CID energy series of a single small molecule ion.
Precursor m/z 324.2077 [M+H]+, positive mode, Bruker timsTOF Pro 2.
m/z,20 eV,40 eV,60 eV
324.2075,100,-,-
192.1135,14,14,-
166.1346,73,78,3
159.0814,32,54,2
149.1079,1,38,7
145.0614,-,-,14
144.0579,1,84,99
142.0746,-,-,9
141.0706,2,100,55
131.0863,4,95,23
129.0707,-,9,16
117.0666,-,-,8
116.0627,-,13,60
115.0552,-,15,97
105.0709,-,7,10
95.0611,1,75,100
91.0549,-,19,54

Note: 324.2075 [C20H26N3O+] is the top peak at low CE, replaced by 95.0611 [C5H7N2+] once the energy is high.
FORMULA: C20H25N3O
SMILES: Cc1ccccc1C1CC1C(=O)N1CCC(Cc2cnn(C)c2)C1
